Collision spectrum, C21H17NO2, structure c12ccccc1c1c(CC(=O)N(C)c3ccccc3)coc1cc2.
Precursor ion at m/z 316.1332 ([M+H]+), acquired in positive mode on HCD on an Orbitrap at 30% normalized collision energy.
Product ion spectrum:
m/z | 93.0571 | 106.0649 | 108.0805 | 134.0598 | 181.0647 | 316.1335
norm. int. | 2 | 7 | 90 | 47 | 100 | 4
label | C6H7N+ | C7H8N+ | C7H10N+ | C8H8NO+ | C13H9O+ | C21H18NO2+
